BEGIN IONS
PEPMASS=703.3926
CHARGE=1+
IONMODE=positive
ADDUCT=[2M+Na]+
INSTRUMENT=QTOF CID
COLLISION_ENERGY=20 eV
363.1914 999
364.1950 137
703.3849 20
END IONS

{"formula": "C18H24N6O", "precursor_ion": "C36H48N12NaO2+", "fragments": "363.1914 C18H24N6NaO+", "rdbe": "10"}
